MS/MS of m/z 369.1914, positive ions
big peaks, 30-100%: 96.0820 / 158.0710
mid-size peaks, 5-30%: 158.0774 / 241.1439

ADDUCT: [M+Na]+
CANDIDATE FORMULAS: C11H26N10OS (+2.9 ppm), C10H28ClFN8O2 (+4.0 ppm), C18H26N4O3 (+4.9 ppm); 28 CHNOPSFCl formulas within 10 ppm
FORMULA: C18H26N4O3
FRAGMENTS: 241.1439 C14H17N4+, 158.0710 C9H8N3+, 96.0820 C6H10N+
SMILES: NC(=O)c1cccc(C(=O)NCC2CCN(C3CCOCC3)CC2)n1
INSTRUMENT: Bruker timsTOF Pro 2
COLLISION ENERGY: 40 eV
CCS: 193.6
